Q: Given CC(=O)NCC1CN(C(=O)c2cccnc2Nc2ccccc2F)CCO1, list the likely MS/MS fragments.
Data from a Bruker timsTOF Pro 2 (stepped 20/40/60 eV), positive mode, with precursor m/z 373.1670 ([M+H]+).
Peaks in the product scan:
140.0501/51
159.1134/29
167.0612/96
195.0565/38
215.0629/999
373.1686/390
Collision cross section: 183.9
